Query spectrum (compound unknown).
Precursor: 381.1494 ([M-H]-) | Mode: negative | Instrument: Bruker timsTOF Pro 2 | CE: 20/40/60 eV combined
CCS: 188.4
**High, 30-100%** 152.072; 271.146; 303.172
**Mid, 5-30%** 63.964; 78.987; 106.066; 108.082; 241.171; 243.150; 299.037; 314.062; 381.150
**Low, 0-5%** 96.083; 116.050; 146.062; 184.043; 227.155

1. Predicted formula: C18H26N2O5S
2. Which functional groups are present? ester, amide, methoxy, aniline nitrogen, sulfonamide, benzene ring
3. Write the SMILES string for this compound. COC(=O)C1(NC(=O)CN(c2ccccc2C)S(C)(=O)=O)CCCCC1
